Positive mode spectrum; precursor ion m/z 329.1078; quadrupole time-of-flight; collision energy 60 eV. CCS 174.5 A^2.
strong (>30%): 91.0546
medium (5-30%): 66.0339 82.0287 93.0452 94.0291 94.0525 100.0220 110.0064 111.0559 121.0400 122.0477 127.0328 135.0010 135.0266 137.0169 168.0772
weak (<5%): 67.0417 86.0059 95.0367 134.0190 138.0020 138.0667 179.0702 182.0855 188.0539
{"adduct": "[M+H]+", "formula": "C16H16N4O2S", "smiles": "Cn1c(N)c(-c2csc(Cc3ccccc3)n2)c(=O)n(C)c1=O"}
